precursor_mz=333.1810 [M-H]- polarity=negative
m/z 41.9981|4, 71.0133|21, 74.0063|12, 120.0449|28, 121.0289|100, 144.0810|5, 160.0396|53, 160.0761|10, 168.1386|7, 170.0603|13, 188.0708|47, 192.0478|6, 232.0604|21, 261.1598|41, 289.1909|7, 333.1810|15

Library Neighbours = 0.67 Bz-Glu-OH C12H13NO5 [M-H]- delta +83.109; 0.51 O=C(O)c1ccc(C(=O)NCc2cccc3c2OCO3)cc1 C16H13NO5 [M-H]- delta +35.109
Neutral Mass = 334.1893
Candidate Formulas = C19H27FN2S (+1.1 ppm), C18H29ClF2O (+2.3 ppm), C18H26N2O4 (-2.9 ppm); 13 CHNOPSFCl formulas within 5 ppm
Formula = C18H26N2O4
Class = Carboxylic acids and derivatives / Amino acids, peptides, and analogues
Smiles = CCCN(CCC)C(=O)C(CCC(=O)O)NC(=O)c1ccccc1
Name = proglumide
Instrument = Orbitrap ID-X
Collision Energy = NCE 30%
